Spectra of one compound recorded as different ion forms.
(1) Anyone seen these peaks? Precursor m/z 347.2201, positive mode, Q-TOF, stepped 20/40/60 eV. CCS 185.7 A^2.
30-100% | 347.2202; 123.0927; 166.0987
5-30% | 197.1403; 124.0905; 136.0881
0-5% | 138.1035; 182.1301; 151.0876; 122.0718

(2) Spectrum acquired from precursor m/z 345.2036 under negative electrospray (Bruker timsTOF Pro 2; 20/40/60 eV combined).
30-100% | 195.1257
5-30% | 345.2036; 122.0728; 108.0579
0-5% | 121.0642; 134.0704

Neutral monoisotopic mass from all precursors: 346.2128 from 347.2201 as [M+H]+, 346.2109 from 345.2036 as [M-H]-.
formula	C17H26N6O2
fragments	from the [M+H]+ precursor, 197.1403 C9H17N4O+, 166.0987 C8H12N3O+, 138.1035 C7H12N3+, 136.0881 C7H10N3+, 123.0927 C7H11N2+
smiles	Cc1n[nH]c(C2CCOC2CN(C)C(=O)Cc2c(C)nn(C)c2C)n1
